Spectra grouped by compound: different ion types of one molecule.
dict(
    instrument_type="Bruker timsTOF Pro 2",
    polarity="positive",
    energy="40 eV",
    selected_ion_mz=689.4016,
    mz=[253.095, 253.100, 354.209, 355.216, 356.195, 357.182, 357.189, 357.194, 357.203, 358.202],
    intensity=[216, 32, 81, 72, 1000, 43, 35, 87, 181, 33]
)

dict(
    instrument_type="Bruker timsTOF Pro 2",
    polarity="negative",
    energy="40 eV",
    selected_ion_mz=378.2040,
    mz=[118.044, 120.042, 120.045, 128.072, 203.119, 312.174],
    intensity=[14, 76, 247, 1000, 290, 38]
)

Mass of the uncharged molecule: 333.2062 from 689.4016 as [2M+Na]+; 333.2058 from 378.2040 as [M+HCOO]-.
Give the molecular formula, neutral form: C18H27N3O3. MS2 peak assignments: from the [2M+Na]+ precursor, 356.195 C18H27N3NaO3+, 253.095 C13H14N2NaO2+. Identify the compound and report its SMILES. CC(C)C(CO)NC(=O)NC1CCN(C(=O)c2ccccc2)CC1.
